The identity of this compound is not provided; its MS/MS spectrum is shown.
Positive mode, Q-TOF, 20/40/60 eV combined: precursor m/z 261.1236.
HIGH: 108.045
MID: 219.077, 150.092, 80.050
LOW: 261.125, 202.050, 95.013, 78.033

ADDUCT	[M+H]+
FORMULA	C14H16N2O3
SMILES	CC(C)Oc1ncccc1CNC(=O)c1ccoc1
